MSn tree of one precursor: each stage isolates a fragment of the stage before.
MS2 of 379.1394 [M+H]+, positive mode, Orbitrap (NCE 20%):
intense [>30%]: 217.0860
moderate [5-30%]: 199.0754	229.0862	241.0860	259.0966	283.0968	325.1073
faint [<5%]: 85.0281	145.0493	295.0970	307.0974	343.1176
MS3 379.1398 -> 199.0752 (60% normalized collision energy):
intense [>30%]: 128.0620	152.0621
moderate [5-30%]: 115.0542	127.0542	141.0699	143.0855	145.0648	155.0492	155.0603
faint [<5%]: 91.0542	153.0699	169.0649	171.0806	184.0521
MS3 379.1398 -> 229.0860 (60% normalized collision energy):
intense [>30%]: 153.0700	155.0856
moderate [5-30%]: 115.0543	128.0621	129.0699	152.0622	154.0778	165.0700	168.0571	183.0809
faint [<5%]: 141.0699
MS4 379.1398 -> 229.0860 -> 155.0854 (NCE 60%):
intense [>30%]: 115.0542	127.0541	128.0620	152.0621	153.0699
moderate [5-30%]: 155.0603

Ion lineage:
C19H23O8+ -(C6H12O6)-> C13H11O2+
C19H23O8+ -(C5H10O5)-> C14H13O3+ -(C2H2O3)-> C12H11+
- What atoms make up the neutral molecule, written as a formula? C19H22O8
- State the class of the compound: Organooxygen compounds / Carbohydrates and carbohydrate conjugates
- What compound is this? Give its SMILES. CC(=O)c1c(C)cc2cccc(O)c2c1OC1OC(CO)C(O)C(O)C1O
- So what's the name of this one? Ethanone, 1-[1-(beta-D-glucopyranosyloxy)-8-hydroxy-3-methyl-2-naphthalenyl]-
